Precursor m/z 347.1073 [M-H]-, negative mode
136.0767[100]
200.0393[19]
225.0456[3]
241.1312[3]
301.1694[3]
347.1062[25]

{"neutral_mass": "348.1144", "formula": "C17H20N2O4S", "fragments": "200.0393 C8H10NO3S-", "smiles": "Cn1ccc(CS(=O)(=O)CC(=O)NCCc2ccccc2)cc1=O", "name": "2-[(1-methyl-2-oxo-1,2-dihydropyridin-4-yl)methanesulfonyl]-N-(2-phenylethyl)acetamide", "instrument": "Bruker timsTOF Pro 2", "collision_energy": "20 eV", "ccs": "192.0"}
